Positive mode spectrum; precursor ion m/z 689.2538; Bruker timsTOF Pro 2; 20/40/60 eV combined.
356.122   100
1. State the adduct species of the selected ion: [2M+Na]+
2. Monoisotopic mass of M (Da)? 333.1325
3. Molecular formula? C16H19N3O5
